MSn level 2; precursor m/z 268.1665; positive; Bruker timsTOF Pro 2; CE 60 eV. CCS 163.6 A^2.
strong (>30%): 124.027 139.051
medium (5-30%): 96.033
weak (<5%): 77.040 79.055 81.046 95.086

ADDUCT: [M+H]+
NEUTRAL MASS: 267.1583
FORMULA: C13H21N3O3
GROUPS: amide, alcohol, methoxy, pyrazole
SMILES: COc1cc(C(=O)NCC2CCCCC2O)nn1C
